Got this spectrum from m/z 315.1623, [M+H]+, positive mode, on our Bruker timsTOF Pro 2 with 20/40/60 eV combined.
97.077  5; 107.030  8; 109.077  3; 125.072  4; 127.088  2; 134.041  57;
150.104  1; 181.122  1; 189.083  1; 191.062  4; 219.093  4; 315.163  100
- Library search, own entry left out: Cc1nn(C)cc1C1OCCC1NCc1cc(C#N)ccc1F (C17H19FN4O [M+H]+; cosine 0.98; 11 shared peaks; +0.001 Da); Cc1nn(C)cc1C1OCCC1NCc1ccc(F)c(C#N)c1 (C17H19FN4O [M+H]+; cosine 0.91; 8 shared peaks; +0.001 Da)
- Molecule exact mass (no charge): 314.1543
- Which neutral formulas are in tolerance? C9H21ClF2N8 (+1.4 ppm), C17H19FN4O (+2.3 ppm), C9H26N6O2S2 (-2.7 ppm), C13H28Cl2N2O2 (+7.1 ppm); 35 CHNOPSFCl formulas within 10 ppm
- Predicted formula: C17H19FN4O
- What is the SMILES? Cc1nn(C)cc1C1OCCC1NCc1cccc(C#N)c1F
- Annotated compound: 3-({[(2R,3S)-2-(1,3-dimethyl-1H-pyrazol-4-yl)oxolan-3-yl]amino}methyl)-2-fluorobenzonitrile
